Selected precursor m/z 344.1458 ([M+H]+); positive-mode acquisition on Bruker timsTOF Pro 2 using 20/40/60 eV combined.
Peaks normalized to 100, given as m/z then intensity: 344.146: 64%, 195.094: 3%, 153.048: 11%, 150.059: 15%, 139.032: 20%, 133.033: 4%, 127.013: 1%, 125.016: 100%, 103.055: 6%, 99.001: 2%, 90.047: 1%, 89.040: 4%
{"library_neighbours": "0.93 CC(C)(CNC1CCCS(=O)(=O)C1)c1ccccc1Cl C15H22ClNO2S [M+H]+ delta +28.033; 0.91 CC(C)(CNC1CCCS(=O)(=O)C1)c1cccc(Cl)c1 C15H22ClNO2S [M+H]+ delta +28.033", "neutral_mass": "343.1373", "formula": "C17H26ClNO2S", "fragments": "153.048 C9H10Cl+; 150.059 C5H12NO2S+; 133.033 C5H9O2S+; 125.016 C7H6Cl+", "diagnostic_ions": "125.016 = chlorobenzyl", "smiles": "CCC(CC)(CNC1CCCS(=O)(=O)C1)c1ccc(Cl)cc1", "name": "3-{[2-(4-chlorophenyl)-2-ethylbutyl]amino}-1lambda6-thiane-1,1-dione"}
